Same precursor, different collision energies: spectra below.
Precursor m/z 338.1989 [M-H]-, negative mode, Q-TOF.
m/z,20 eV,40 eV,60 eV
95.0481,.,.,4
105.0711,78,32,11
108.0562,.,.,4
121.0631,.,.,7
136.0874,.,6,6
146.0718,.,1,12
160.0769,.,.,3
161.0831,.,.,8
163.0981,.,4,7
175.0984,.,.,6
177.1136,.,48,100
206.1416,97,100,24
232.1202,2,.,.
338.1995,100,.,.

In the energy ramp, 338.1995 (C19H24N5O-) starts as the base peak and 177.1136 (C9H13N4-) ends as it.
- Can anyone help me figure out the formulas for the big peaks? 206.1416 C10H16N5-, 177.1136 C9H13N4-, 146.0718 C8H8N3-, 105.0711 C8H9-
- Neutral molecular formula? C19H25N5O
- Propose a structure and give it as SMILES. Cc1nnc(C2CN(C)CC23CN(C(=O)Cc2ccccc2C)C3)[nH]1
